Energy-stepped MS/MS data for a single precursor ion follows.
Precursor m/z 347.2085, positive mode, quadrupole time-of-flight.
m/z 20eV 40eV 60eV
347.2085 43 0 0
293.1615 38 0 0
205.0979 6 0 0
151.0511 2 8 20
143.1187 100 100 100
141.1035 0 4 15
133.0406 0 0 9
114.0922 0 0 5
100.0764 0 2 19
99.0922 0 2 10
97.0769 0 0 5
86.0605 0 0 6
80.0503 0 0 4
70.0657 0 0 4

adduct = [M+H]+
formula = C18H26N4O3
smiles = C1CN(C(=O)NCc2ccnc(OCC3CC3)c2)CC2COCCN12
